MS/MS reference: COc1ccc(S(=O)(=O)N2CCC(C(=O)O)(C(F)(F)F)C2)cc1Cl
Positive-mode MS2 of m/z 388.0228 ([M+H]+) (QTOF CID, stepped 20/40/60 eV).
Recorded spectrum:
|| mass/charge || RA || assignment ||
|| 77.039 || 29 ||  ||
|| 107.013 || 6 ||  ||
|| 111.000 || 29 || C6H4Cl+ ||
|| 113.016 || 6 || C6H6Cl+ ||
|| 118.047 || 3 || C5H6F2N+ ||
|| 125.987 || 36 ||  ||
|| 141.011 || 42 ||  ||
|| 146.042 || 23 || C6H6F2NO+ ||
|| 157.006 || 31 ||  ||
|| 166.048 || 26 || C6H7F3NO+ ||
|| 169.017 || 13 ||  ||
|| 182.043 || 4 ||  ||
|| 204.973 || 100 || C7H6ClO3S+ ||
|| 290.056 || 15 ||  ||
|| 370.014 || 10 || C13H12ClF3NO4S+ ||
|| 388.023 || 18 || C13H14ClF3NO5S+ ||
